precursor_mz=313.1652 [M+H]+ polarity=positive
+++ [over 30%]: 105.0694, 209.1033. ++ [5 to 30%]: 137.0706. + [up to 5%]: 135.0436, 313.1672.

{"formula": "C17H20N4O2", "fragments": "209.1033 C9H13N4O2+, 105.0694 C8H9+", "smiles": "O=C(NC(C)c1ccccc1)c1cc(N2CCOCC2)ncn1", "instrument": "Orbitrap ID-X", "collision_energy": "30% (normalized)"}
